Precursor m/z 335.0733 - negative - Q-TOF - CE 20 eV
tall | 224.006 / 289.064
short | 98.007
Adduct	[M-H]-
Formula	C15H17ClN4OS
Fragments	224.006 C9H7ClN3S-, 98.007 C4H4NS-
Smiles	CC(Sc1nnc(-c2ccccc2Cl)n1C)C(=O)NC1CC1
